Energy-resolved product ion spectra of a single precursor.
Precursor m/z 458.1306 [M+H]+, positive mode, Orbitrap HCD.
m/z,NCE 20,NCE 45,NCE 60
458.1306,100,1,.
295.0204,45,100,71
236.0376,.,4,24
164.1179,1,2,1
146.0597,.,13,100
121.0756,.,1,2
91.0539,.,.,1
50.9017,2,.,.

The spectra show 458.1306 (C21H24N5O3S2+) as the strongest signal at low energy, with 146.0597 (C9H8NO+) taking its place at high energy.
Q: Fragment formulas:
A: 295.0204 C12H11N2O3S2+; 146.0597 C9H8NO+
Q: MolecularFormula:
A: C21H23N5O3S2
Q: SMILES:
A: O=C(c1ccc(NC2=NC3CS(=O)(=O)CC3S2)cc1)N1CCN(c2ccccn2)CC1
